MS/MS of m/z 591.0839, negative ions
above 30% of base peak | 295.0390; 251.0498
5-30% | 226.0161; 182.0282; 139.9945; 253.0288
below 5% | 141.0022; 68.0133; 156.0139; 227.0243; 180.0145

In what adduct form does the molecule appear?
[2M-H]-
Monoisotopic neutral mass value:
296.0467
Give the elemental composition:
C12H12N2O5S
Give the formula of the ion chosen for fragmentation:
C24H23N4O10S2-
Proposed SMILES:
CC(NS(=O)(=O)c1ccc(C(=O)O)cc1)c1ccon1
Instrument:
Bruker timsTOF Pro 2
CE:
20/40/60 eV combined
CCS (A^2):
239.2
